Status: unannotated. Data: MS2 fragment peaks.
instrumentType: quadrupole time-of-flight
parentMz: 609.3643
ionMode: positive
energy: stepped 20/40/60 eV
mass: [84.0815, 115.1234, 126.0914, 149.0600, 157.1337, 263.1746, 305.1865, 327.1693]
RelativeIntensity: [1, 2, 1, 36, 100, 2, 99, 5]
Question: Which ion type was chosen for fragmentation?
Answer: [2M+H]+
Question: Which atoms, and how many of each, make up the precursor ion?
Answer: C34H49N4O6+
Question: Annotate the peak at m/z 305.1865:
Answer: C17H25N2O3+
Question: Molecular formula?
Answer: C17H24N2O3
Question: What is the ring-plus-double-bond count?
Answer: 7
Question: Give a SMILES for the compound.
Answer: CCc1ccc(C(=O)N(C)CC2CCN(C(C)=O)C2)c(O)c1
